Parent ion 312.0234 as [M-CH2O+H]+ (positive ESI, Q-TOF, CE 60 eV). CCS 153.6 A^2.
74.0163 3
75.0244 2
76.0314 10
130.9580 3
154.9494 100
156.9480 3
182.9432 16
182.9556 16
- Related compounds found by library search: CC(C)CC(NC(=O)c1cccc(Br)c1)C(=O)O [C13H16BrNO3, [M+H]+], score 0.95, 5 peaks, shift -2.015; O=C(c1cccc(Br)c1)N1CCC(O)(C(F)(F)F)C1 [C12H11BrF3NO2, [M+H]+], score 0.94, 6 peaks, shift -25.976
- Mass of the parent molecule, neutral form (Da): 341.0263
- Molecular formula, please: C14H16BrNO4
- MS2 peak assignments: 182.9432 C7H4BrO+, 154.9494 C6H4Br+, 76.0314 C6H4+
- State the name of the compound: 2-[(2-bromo-5-methoxyphenyl)formamido]-2-cyclopropylpropanoic acid
- Annotation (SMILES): COc1ccc(Br)c(C(=O)NC(C)(C(=O)O)C2CC2)c1
